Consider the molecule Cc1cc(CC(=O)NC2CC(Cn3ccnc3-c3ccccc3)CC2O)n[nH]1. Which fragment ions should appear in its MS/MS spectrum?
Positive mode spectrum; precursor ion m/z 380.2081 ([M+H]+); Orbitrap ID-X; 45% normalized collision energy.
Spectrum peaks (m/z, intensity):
79.0544 → 16
95.0606 → 52
96.0810 → 100
97.0651 → 9
114.0916 → 20
122.0717 → 76
123.0557 → 46
140.0822 → 8
145.0767 → 90
